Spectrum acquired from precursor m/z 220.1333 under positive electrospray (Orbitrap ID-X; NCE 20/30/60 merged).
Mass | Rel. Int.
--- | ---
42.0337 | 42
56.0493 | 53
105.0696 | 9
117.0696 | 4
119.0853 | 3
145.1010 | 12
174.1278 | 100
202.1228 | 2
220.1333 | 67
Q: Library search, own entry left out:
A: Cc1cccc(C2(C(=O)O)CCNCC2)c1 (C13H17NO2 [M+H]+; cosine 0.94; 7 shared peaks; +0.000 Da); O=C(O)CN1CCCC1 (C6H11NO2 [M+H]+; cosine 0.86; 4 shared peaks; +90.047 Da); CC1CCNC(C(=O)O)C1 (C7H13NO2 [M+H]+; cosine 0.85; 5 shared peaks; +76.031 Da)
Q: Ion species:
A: [M+H]+
Q: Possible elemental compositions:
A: C13H17NO2 (+0.4 ppm), C6H17N7S (-2.7 ppm), C8H18ClN5 (+4.3 ppm); 4 CHNOPSFCl formulas within 5 ppm
Q: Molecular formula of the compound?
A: C13H17NO2
Q: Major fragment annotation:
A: 174.1278 C12H16N+; 145.1010 C11H13+; 117.0696 C9H9+; 105.0696 C8H9+; 56.0493 C3H6N+; 42.0337 C2H4N+
Q: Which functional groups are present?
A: carboxylic acid; secondary amine; benzene ring; piperidine
Q: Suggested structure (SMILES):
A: Cc1ccc(C2(C(=O)O)CCNCC2)cc1
